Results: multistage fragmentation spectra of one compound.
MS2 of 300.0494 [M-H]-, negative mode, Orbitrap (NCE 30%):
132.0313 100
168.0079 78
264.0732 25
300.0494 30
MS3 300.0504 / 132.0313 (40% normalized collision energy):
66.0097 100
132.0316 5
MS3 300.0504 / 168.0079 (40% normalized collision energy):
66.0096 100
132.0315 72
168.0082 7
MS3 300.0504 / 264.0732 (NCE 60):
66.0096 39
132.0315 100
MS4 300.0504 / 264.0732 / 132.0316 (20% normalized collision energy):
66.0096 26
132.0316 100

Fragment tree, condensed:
C10H11ClN5O4-, minus C5H9ClO4 gives C5H2N5-
C10H11ClN5O4-, minus C5H8O4 gives C5H3ClN5-
C10H11ClN5O4-, minus ClH gives C10H10N5O4-, minus C5H8O4 gives C5H2N5-
1. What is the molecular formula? C10H12ClN5O4
2. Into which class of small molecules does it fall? Purine nucleosides
3. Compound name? 2-Chloroadenosine
4. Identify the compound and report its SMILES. Nc1nc(Cl)nc2c1ncn2C1OC(CO)C(O)C1O
5. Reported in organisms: Ophiocordyceps sinensis
